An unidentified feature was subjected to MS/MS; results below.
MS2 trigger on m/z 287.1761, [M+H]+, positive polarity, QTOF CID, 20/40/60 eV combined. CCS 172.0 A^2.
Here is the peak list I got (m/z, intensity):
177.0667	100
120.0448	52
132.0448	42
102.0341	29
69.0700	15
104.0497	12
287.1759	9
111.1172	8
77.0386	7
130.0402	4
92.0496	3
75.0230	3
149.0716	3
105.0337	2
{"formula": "C17H22N2O2", "smiles": "C(=O)(COc1ccccc1C#N)NC1CCCCCCC1"}
